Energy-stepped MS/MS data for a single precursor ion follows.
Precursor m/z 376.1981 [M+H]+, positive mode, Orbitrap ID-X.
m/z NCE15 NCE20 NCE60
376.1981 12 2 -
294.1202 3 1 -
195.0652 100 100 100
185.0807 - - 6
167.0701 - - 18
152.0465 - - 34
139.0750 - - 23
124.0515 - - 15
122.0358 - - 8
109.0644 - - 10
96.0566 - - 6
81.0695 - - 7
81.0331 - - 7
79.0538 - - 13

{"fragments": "195.0652 C10H11O4+, 167.0701 C9H11O3+, 139.0750 C8H11O2+, 109.0644 C7H9O+", "formula": "C18H25N5O4", "smiles": "COc1cc(C(=O)NCc2nnnn2C2CCCCC2)cc(OC)c1OC"}
